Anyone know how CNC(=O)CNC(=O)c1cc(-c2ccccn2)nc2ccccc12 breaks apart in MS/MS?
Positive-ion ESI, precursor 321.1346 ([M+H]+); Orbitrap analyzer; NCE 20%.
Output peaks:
Big peaks:
233.0711 [C15H9N2O+] 262.0976 [C16H12N3O+] 321.1350 [C18H17N4O2+]
Mid-size peaks:
205.0765 [C14H9N2+] 290.0928 [C17H12N3O2+]
